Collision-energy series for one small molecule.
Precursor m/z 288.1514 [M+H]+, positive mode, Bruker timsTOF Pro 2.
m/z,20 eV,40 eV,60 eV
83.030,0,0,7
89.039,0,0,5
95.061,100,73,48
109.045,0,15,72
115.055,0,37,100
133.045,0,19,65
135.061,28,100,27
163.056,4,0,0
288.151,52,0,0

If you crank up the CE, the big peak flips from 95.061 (C5H7N2+) to 115.055 (C9H7+).
{"fragments": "135.061 C9H8F+, 133.045 C9H6F+, 115.055 C9H7+, 109.045 C7H6F+, 95.061 C5H7N2+", "formula": "C16H18FN3O", "name": "1-(4-fluorophenyl)-N-methyl-N-[(1-methyl-1H-imidazol-2-yl)methyl]cyclopropane-1-carboxamide", "smiles": "CN(Cc1nccn1C)C(=O)C1(c2ccc(F)cc2)CC1"}
